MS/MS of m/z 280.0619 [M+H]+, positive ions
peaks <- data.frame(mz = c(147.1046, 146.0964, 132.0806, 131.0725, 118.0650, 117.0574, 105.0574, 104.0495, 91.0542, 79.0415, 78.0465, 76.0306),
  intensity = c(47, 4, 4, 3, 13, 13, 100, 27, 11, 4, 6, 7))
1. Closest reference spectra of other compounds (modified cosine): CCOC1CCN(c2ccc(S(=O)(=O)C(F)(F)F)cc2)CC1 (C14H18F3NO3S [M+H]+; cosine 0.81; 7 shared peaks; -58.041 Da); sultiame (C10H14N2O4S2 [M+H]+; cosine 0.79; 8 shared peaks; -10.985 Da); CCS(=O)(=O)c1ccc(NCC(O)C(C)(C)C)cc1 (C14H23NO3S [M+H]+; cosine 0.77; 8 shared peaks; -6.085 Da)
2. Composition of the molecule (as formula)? C11H12F3NO2S
3. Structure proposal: O=S(=O)(c1ccc(N2CCCC2)cc1)C(F)(F)F
4. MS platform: Bruker timsTOF Pro 2
5. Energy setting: 60 eV
6. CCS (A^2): 160.5
